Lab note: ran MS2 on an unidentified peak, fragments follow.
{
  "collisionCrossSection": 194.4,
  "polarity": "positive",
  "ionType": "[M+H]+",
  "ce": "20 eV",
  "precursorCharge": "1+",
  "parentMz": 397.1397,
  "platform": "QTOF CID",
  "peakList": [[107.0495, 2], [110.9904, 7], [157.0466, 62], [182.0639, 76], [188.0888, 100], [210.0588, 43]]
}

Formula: C19H22F2N2O3S
functional_groups: amide; benzene ring; thiophene
Identify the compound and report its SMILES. CC(C)C(NC(=O)c1cccs1)C(=O)N(C)Cc1ccc(OC(F)F)cc1
